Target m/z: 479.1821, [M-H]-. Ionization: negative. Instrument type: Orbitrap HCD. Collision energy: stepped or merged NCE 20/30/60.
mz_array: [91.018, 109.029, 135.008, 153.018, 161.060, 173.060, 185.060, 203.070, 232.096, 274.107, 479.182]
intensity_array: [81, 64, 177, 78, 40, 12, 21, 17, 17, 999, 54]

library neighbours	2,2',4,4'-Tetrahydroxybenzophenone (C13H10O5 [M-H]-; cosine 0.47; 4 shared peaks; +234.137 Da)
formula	C26H28N2O7
fragments	274.107 C15H16NO4-; 135.008 C7H3O3-; 91.018 C6H3O-
smiles	CC(=O)N1CCC2(CC1)CC(=O)c1ccc(OCC(=O)NC(Cc3ccccc3)C(=O)O)cc1O2
